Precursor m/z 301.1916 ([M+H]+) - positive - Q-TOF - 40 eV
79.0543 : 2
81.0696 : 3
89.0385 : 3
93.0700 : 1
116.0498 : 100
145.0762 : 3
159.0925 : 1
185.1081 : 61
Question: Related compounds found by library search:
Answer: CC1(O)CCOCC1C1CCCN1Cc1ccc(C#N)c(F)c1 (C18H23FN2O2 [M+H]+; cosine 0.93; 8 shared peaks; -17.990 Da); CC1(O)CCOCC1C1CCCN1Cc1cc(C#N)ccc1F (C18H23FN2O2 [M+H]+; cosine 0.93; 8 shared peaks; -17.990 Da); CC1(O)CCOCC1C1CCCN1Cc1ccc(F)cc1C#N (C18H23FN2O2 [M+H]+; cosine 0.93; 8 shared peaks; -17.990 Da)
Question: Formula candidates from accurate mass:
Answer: C18H24N2O2 (+1.8 ppm), C17H29ClO2 (-4.3 ppm), C11H21FN8O (+7.0 ppm); 17 CHNOPSFCl formulas within 10 ppm
Question: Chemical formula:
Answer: C18H24N2O2
Question: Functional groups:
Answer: alcohol; tertiary amine; nitrile; benzene ring; pyrrolidine
Question: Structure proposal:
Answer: CC1(O)CCOCC1C1CCCN1Cc1ccc(C#N)cc1
